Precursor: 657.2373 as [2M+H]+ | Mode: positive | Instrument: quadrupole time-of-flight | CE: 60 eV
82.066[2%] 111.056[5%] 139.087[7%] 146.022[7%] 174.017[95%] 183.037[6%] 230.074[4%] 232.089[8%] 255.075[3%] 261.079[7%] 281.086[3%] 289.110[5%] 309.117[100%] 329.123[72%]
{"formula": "C14H15F3N4O2", "precursor_ion": "C28H31F6N8O4+", "groups": "amide, urea, pyridine, piperidine, trifluoromethyl", "name": "(3aR,7aS)-1-methyl-5-[2-(trifluoromethyl)pyridine-3-carbonyl]-octahydro-1H-imidazo[4,5-c]pyridin-2-one", "smiles": "CN1C(=O)NC2CN(C(=O)c3cccnc3C(F)(F)F)CCC21"}
